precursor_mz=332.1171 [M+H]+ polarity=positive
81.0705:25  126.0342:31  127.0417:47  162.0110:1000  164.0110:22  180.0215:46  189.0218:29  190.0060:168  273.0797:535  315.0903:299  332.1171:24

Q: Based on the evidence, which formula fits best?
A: C17H18ClN3O2
Q: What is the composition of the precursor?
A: C17H19ClN3O2+
Q: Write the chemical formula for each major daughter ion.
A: 315.0903 C17H16ClN2O2+; 273.0797 C15H14ClN2O+; 190.0060 C10H5ClNO+; 162.0110 C9H5ClN+; 127.0417 C9H5N+
Q: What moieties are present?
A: amide, benzene ring, pyridine, piperidine, aryl chloride
Q: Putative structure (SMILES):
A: NC(=O)CC1CCCCN1C(=O)c1nc2ccccc2cc1Cl
Q: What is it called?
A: 2-[1-(3-chloroquinoline-2-carbonyl)piperidin-2-yl]acetamide
Q: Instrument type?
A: Bruker timsTOF Pro 2
Q: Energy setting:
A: stepped 20/40/60 eV
Q: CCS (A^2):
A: 171.9
